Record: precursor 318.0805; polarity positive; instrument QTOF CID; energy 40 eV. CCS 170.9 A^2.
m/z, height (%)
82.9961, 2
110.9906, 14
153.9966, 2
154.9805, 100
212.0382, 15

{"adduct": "[M+H]+", "formula": "C16H15NO4S", "precursor_ion": "C16H16NO4S+", "fragments": "212.0382 C9H10NO3S+, 154.9805 C6H3O3S+, 110.9906 C5H3OS+", "smiles": "CC1COc2ccccc2CN1C(=O)c1ccc(C(=O)O)s1"}
